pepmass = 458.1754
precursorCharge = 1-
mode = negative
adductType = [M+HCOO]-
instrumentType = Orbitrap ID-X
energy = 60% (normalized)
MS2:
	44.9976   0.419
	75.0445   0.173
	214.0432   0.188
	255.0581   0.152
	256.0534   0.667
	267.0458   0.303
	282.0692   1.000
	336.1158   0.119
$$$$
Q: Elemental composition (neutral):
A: C22H27N3O3S
Q: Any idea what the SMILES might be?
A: COCCOC1CCC(Nc2cc(=O)n(C)c3ccc(-c4cncs4)cc23)CC1
Q: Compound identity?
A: CD38 inhibitor 1
